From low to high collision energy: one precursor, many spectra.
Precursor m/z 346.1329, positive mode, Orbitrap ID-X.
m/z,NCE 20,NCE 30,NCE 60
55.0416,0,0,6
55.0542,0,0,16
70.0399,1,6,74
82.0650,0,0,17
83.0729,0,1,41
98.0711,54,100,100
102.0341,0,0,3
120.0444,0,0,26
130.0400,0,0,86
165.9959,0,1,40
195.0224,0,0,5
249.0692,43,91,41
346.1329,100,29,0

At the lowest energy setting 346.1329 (C16H20N5O2S+) is the base peak; at the highest, 98.0711 (C4H8N3+) is.
Question: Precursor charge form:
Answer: [M+H]+
Question: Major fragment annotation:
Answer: 249.0692 C12H13N2O2S+, 165.9959 C7H4NO2S+, 130.0400 C7H4N3+, 98.0711 C4H8N3+, 83.0729 C5H9N+, 82.0650 C5H8N+, 70.0399 C2H4N3+, 55.0542 C4H7+
Question: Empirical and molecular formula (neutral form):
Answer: C16H19N5O2S
Question: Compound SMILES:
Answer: CCn1cnnc1C1CCCCN1S(=O)(=O)c1cccc(C#N)c1
